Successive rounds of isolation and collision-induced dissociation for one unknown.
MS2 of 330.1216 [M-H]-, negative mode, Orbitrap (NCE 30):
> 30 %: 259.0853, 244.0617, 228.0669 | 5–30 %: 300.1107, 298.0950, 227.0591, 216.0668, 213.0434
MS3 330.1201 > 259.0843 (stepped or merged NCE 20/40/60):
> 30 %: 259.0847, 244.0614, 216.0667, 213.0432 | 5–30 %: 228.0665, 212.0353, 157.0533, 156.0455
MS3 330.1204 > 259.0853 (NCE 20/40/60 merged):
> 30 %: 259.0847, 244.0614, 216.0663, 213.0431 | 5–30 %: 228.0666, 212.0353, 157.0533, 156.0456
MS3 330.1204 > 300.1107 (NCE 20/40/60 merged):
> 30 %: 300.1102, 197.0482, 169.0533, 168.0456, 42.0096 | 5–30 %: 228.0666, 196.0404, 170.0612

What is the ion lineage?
C15H16N5O4- -(CH2O)-> C14H14N5O3-
Q: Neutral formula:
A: C15H17N5O4
Q: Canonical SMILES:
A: COC(=O)C1=C(C)Nc2nnnn2C1c1ccc(OC)cc1OC
